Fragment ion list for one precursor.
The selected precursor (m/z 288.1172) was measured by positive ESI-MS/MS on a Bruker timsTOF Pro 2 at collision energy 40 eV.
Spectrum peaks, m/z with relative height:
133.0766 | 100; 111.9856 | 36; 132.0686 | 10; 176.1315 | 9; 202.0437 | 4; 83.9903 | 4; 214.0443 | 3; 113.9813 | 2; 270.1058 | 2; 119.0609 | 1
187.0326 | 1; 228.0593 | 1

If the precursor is [M+H]+, then M = 288.1172 - 1.0073 = 287.1099 Da.
29 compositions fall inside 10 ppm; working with C15H17N3OS (+2.4 ppm; RDBE 9).
Which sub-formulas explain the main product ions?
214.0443 C11H8N3S+, loss of C4H10O
202.0437 C10H8N3S+, loss of C5H10O
176.1315 C11H16N2+, loss of C4H2NOS
133.0766 C8H9N2+, loss of C7H9NOS
132.0686 C8H8N2+, loss of C7H10NOS
111.9856 C4H2NOS+, loss of C11H16N2
83.9903 C3H2NS+, loss of C12H16N2O
Fragments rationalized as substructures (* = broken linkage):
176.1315 *N1CC(C(C)C)Nc2ccccc21
133.0766 *C1CN(*)c2ccccc2N1
132.0686 *C1CN(*)c2ccccc2N1
111.9856 *C(=O)c1cscn1
The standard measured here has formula C15H17N3OS and structure CC(C)C1CN(C(=O)c2cscn2)c2ccccc2N1.
